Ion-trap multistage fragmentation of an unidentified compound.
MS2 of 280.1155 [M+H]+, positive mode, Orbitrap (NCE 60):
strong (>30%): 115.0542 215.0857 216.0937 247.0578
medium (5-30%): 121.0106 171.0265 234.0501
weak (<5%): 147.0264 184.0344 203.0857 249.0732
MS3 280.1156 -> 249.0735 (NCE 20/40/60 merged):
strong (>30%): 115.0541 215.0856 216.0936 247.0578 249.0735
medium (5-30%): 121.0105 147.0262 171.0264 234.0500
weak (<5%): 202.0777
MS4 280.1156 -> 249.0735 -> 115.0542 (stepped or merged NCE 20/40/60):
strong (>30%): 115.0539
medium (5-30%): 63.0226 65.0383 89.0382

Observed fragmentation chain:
C18H18NS+ -(CH5N)-> C17H13S+
Question: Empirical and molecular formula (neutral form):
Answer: C18H17NS
Question: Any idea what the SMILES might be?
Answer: CNCc1ccccc1Sc1cccc2ccccc12
Question: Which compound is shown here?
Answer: IFN alpha-IFNAR-IN-1
